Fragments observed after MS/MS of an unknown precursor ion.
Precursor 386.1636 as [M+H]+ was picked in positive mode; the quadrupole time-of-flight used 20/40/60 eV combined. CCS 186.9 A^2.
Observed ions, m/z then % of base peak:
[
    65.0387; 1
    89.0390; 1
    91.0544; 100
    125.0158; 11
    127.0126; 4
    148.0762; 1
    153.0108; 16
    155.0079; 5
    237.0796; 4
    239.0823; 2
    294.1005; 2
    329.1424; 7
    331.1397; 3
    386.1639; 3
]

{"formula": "C21H24ClN3O2", "smiles": "Cc1ccc(Cl)cc1C(=O)N1CCN(C(=O)N(C)Cc2ccccc2)CC1", "name": "N-benzyl-4-(5-chloro-2-methylbenzoyl)-N-methylpiperazine-1-carboxamide"}
